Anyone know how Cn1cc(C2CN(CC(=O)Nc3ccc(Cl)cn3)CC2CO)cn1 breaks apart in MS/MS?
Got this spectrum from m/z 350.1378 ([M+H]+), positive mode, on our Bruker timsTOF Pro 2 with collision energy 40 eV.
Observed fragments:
**s, 30-100%** 95.061 [C5H7N2+] / 121.076 [C7H9N2+] / 138.103 [C7H12N3+] / 169.017 [C7H6ClN2O+] / 194.129 [C10H16N3O+]
**m, 5-30%** 109.077 [C6H9N2+] / 129.022 [C5H6ClN2+] / 133.077 [C8H9N2+] / 135.092 [C8H11N2+] / 141.022 [C6H6ClN2+] / 147.092 [C9H11N2+] / 151.087 [C8H11N2O+] / 153.103 [C8H13N2O+] / 164.119 [C9H14N3+] / 165.104 / 222.125 [C11H16N3O2+]
**w, 0-5%** 82.066 [C5H8N+] / 176.119 [C10H14N3+]
